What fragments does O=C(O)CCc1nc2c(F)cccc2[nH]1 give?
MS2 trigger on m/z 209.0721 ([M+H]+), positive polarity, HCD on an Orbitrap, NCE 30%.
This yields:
dominant | 191.061
intermediate | 149.051 163.066 209.072
